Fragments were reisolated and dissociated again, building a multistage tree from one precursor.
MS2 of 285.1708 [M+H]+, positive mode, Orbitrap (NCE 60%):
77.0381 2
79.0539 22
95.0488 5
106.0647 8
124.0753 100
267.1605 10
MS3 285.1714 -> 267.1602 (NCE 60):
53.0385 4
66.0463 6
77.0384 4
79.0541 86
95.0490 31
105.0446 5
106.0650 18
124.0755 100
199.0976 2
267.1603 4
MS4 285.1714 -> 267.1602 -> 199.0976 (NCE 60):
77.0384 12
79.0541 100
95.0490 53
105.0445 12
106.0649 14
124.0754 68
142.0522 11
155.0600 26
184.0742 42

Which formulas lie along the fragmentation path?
C16H21N4O+ -(H2O)-> C16H19N4+ -(C5H8)-> C11H11N4+
- Which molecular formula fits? C16H20N4O
- Elucidated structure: CCc1ccnc(C(=O)Nc2cc(C3CCCC3)[nH]n2)c1
